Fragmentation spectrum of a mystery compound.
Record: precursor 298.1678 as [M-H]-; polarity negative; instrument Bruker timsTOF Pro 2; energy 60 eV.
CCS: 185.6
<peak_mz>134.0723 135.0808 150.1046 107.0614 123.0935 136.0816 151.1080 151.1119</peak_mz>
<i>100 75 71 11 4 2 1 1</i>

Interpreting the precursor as [M-H]- gives M = 298.1678 + 1.0073, i.e. 299.1751 Da.
Candidates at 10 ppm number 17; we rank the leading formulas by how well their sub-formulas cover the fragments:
C13H25N5OS -9.7 ppm, 100%
C16H21N5O +1.6 ppm, 99%
C13H22FN5O2 -2.3 ppm, 99%
C14H26N3O2P -4.0 ppm, 99%
Rather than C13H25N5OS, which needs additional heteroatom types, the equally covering C16H21N5O is selected (+1.6 ppm, RDBE 9).
The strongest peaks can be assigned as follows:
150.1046 C8H12N3-, loss of C8H8N2O
134.0723 C7H8N3-, loss of C9H12N2O
123.0935 C7H11N2-, loss of C9H9N3O
107.0614 C6H7N2-, loss of C10H13N3O
Interpreted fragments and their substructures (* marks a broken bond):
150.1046 *Nc1cnc(C(C)(C)C)nc1
123.0935 *NCc1cccc(C)n1
107.0614 *NCc1cccc(*)n1
Spectrum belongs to 1-(2-tert-butylpyrimidin-5-yl)-3-[(6-methylpyridin-2-yl)methyl]urea (C16H21N5O); structure given as Cc1cccc(CNC(=O)Nc2cnc(C(C)(C)C)nc2)n1.
